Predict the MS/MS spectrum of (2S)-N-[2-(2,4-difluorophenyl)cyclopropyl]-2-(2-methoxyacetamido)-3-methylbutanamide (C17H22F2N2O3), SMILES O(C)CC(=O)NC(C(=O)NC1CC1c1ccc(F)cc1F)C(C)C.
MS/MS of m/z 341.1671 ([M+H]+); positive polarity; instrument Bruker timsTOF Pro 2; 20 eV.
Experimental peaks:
No. | MZ | Rel. Int.
---: | ---: | ---:
1 | 84.0816 | 3
2 | 144.1026 | 100
3 | 153.0518 | 7
4 | 170.0782 | 8
5 | 172.0976 | 11
Collision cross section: 183.0
